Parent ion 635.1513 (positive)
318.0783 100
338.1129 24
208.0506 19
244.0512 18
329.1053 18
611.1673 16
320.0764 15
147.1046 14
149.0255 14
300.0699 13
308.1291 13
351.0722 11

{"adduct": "[2M+H]+", "formula": "C16H15NO4S", "fragments": "318.0783 C16H16NO4S+, 300.0699 C16H14NO3S+, 147.1046 C10H13N+", "groups": "carboxylic acid; amide; benzene ring; morpholine; thiophene", "smiles": "O=C(O)c1cccc(C(=O)N2CCOC(c3ccsc3)C2)c1", "instrument": "Bruker timsTOF Pro 2", "collision_energy": "stepped 20/40/60 eV", "ccs": "236.8"}
